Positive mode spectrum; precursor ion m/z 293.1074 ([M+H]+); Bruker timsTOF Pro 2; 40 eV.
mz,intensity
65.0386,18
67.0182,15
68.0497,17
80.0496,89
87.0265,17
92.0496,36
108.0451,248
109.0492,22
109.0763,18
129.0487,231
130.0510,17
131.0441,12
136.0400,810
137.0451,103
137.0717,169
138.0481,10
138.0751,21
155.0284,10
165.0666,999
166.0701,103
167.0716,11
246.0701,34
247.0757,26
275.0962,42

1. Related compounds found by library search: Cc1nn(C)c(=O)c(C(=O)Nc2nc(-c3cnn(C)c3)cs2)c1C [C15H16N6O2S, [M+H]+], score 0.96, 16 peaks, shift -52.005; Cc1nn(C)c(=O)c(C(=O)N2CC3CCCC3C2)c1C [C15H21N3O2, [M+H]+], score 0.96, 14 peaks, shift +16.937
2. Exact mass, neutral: 292.0994
3. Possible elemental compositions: C13H16N4O2S (+2.5 ppm), C11H21N2O3PS (-3.2 ppm), C7H16ClF3N6O (-8.6 ppm); 40 CHNOPSFCl formulas within 10 ppm
4. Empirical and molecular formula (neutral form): C13H16N4O2S
5. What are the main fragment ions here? 165.0666 C8H9N2O2+; 136.0400 C7H6NO2+; 108.0451 C6H6NO+
6. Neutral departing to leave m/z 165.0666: C5H8N2S
7. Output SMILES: Cc1nc(NC(=O)c2c(C)c(C)nn(C)c2=O)sc1C
